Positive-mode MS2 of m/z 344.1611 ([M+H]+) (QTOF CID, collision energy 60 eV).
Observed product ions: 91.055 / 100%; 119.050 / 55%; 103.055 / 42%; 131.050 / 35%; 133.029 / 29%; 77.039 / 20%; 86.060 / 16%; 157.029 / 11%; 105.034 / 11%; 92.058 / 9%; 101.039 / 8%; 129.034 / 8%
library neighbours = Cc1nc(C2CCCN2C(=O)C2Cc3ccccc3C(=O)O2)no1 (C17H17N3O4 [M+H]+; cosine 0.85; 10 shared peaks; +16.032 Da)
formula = C18H21N3O4
smiles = CC(C)c1noc(CCCNC(=O)C2Cc3ccccc3C(=O)O2)n1
